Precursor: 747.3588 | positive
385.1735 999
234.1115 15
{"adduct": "[2M+Na]+", "formula": "C19H26N2O5", "fragments": "385.1735 C19H26N2NaO5+", "smiles": "COC(=O)C1(NC(=O)CCNC(=O)c2ccccc2OC)CCCCC1", "instrument": "Bruker timsTOF Pro 2", "collision_energy": "60 eV", "ccs": "271.1"}
